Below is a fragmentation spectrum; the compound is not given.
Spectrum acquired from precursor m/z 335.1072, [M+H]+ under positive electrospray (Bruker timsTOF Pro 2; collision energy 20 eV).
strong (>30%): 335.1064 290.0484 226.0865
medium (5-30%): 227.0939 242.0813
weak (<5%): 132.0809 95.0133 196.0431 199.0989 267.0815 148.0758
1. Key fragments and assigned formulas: 290.0484 C14H12NO4S+; 227.0939 C14H13NO2+; 226.0865 C14H12NO2+; 196.0431 C9H10NO2S+; 132.0809 C9H10N+; 95.0133 C5H3O2+
2. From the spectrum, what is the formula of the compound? C16H18N2O4S
3. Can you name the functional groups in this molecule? amide, sulfonamide, benzene ring, furan
4. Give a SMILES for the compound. CN(C)S(=O)(=O)c1ccc2c(c1)CCCN2C(=O)c1ccco1
5. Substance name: 1-(furan-2-carbonyl)-N,N-dimethyl-1,2,3,4-tetrahydroquinoline-6-sulfonamide
